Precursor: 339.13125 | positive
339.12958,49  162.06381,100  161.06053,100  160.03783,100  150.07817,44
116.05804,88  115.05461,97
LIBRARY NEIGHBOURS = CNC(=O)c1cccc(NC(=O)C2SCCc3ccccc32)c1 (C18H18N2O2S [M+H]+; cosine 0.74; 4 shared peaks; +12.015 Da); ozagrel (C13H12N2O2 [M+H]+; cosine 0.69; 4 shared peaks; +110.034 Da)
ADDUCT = [M+Na]+
CANDIDATE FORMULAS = C17H20N2O4 (-0.9 ppm), C9H24N4O6S (+1.2 ppm), C17H26ClFS (-2.4 ppm), C12H20F4N2O3 (+3.2 ppm); 22 CHNOPSFCl formulas within 5 ppm
FORMULA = C17H20N2O4
PRECURSOR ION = C17H20N2NaO4+
NAME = N-(3-{[2-(2-methylphenoxy)acetyl]amino}propyl)-2-furamide
SMILES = Cc1ccccc1OCC(=O)NCCCNC(=O)c1ccco1
INSTRUMENT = Orbitrap ID-X
COLLISION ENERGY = NCE 45%
